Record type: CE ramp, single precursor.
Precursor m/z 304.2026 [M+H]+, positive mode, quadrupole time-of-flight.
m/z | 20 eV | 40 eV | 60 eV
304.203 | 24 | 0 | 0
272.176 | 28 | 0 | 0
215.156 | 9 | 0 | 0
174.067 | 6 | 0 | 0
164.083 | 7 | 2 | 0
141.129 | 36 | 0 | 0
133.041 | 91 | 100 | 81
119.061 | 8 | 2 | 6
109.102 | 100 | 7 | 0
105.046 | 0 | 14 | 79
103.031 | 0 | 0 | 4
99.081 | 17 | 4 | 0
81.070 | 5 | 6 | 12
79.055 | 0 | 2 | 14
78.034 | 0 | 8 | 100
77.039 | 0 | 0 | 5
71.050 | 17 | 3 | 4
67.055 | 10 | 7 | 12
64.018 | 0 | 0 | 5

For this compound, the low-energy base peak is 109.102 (C8H13+) and the high-energy base peak is 78.034 (C5H4N+).
Q: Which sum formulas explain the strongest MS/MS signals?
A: 272.176 C16H22N3O+; 141.129 C9H17O+; 133.041 C7H5N2O+; 109.102 C8H13+; 105.046 C6H5N2+; 99.081 C6H11O+; 81.070 C6H9+; 79.055 C6H7+
Q: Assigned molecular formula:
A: C17H25N3O2
Q: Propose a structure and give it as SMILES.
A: CCC1(CC)C(OC)CC1N(C)C(=O)c1cc(C#N)cn1C
Q: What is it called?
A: 4-cyano-N-(2,2-diethyl-3-methoxycyclobutyl)-N,1-dimethyl-1H-pyrrole-2-carboxamide
